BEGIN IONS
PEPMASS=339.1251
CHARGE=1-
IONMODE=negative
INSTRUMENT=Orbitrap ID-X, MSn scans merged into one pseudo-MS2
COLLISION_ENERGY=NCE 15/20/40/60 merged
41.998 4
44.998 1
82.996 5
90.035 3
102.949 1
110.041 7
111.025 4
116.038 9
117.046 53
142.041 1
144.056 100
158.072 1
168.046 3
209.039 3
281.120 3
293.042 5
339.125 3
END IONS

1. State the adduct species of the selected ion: [M-H]-
2. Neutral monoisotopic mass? 340.1336
3. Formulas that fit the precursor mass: C11H14F2N10O (+1.1 ppm), C18H25FOS2 (-2.1 ppm), C18H17FN4O2 (-3.5 ppm); 30 CHNOPSFCl formulas within 5 ppm
4. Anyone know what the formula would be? C18H17FN4O2
5. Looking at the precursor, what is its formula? C18H16FN4O2-
6. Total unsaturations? 12
7. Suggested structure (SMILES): O=C(COc1ccc(F)cc1)NCCn1cc(-c2ccncc2)cn1
